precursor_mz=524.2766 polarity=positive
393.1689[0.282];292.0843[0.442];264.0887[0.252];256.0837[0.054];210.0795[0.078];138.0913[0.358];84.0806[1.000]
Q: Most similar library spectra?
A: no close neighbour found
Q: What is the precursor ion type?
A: [M+H]+
Q: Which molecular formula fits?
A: C30H33N7O2
Q: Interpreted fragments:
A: 264.0887 C14H10N5O+, 138.0913 C8H12NO+, 84.0806 C5H10N+
Q: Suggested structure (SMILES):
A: C1(n2nc(-c3cccc(C(=O)Nc4ccc(C(C)C)c(C)c4)c3)c3c(N)ncnc32)CCCN(C(=O)C=C)C1
Q: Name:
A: Discontinued See A191400
Q: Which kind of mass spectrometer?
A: Orbitrap ID-X
Q: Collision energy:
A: NCE 45%
